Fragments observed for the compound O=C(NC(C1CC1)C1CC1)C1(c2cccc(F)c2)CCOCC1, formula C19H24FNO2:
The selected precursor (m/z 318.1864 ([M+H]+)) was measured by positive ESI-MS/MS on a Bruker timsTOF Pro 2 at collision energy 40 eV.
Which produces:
m/z: 95.086,67.054,149.076,93.070,109.045,135.062,161.076,91.055,123.061,146.054,77.038,65.039,121.046,179.088,179.082,80.060
INTENSITY: 100,58,34,30,29,15,11,9,8,6,5,4,3,3,3,2
label: C7H11+,C5H7+,C10H10F+,C7H9+,C7H6F+,C9H8F+,C11H10F+,C7H7+,C8H8F+,C10H7F+,C6H5+,C5H5+,C8H6F+,C11H12FO+,-,-
Ion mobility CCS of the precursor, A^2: 169.2
